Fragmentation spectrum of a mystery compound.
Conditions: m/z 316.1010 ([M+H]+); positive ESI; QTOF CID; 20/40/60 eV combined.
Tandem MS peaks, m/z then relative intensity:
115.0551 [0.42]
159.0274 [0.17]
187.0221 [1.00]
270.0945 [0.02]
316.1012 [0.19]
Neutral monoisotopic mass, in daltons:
315.0929
Deduce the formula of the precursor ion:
C17H18NO3S+
Note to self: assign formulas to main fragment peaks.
187.0221 C11H7OS+; 159.0274 C10H7S+
Formula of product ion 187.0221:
C11H7OS+
Q: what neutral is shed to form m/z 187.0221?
C6H11NO2
Empirical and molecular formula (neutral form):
C17H17NO3S
RDBE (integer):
10
Present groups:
carboxylic acid, amide, benzene ring, pyrrolidine, thiophene
Please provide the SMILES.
N1(C(=O)c2sccc2-c2ccccc2)CCC(C)(C(=O)O)C1
Which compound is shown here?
3-methyl-1-(3-phenylthiophene-2-carbonyl)pyrrolidine-3-carboxylic acid
